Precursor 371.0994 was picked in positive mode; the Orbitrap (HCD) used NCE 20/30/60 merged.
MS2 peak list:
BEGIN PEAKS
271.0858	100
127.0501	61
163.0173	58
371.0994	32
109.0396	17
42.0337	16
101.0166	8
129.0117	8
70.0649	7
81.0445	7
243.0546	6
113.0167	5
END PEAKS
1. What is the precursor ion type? [M+H]+
2. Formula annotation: C12H17F3N4O4S
3. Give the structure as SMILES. Cn1cnc(S(=O)(=O)N2CCCN(C(=O)OCC(F)(F)F)CC2)c1
